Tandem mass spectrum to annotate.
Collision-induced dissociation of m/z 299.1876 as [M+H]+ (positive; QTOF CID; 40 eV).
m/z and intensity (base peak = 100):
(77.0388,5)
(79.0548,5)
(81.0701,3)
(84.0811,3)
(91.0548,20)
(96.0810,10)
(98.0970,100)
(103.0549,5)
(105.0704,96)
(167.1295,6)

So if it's [M+H]+, the molecule itself is 299.1876 - 1.0073 = 298.1803 Da.
Accurate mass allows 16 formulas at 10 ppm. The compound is C17H22N4O (+3.2 ppm, 9 rings plus double bonds).
Identify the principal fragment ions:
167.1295 C8H15N4+, loss of C9H8O
105.0704 C8H9+, loss of C9H14N4O
103.0549 C8H7+, loss of C9H16N4O
98.0970 C6H12N+, loss of C11H11N3O
96.0810 C6H10N+, loss of C11H13N3O
91.0548 C7H7+, loss of C10H16N4O; benzyl/tropylium
79.0548 C6H7+, loss of C11H16N4O
It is 3-phenyl-1-{3-[(1H-1,2,3-triazol-1-yl)methyl]piperidin-1-yl}propan-1-one, C17H22N4O; SMILES string O=C(CCc1ccccc1)N1CCCC(Cn2ccnn2)C1.
